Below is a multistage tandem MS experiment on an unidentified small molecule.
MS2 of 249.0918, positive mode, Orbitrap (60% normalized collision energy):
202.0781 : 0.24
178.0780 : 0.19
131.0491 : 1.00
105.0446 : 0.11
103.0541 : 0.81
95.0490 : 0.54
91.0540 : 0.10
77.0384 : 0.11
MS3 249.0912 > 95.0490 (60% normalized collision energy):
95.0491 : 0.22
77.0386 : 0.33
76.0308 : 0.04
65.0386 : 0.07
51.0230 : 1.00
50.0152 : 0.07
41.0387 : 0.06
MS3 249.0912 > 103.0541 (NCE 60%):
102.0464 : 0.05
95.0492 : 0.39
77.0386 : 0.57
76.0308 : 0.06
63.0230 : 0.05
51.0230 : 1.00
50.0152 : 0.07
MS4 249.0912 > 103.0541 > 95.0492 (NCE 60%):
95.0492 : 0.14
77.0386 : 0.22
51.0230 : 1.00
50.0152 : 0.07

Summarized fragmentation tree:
C17H13O2+ -(C11H6O)-> C6H7O+
C17H13O2+ -(C9H6O2)-> C8H7+
1. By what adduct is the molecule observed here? [M+H-H2O]+
2. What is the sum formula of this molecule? C17H14O3
3. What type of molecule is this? Cinnamic acids and derivatives / Hydroxycinnamic acids and derivatives
4. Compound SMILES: c1(C=CC(=O)C=Cc2ccccc2O)ccccc1O
5. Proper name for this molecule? 2-HBA
